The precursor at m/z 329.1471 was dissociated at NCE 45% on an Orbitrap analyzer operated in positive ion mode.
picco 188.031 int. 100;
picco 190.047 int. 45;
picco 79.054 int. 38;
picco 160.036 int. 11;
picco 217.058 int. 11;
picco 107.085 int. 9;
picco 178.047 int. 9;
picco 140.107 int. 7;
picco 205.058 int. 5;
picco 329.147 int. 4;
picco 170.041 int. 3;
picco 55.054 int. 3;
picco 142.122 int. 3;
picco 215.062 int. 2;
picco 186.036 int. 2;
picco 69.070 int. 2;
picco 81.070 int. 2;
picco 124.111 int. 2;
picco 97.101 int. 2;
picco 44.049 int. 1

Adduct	[M+H]+
Formula	C16H19F3N2O2
Precursor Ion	C16H20F3N2O2+
Smiles	Cc1nc(C(F)(F)F)ccc1C(=O)N1CCC(O)C12CCCC2
